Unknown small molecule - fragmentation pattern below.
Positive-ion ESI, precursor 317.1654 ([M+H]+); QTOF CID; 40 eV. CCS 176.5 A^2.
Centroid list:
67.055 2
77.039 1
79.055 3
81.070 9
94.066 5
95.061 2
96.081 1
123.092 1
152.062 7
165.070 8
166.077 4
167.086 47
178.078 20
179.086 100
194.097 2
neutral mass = 316.1576
formula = C21H20N2O
rdbe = 13
groups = amide, nitrile, benzene ring
smiles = N#CC1(C(=O)N2Cc3ccccc3-c3ccccc3C2)CCCC1
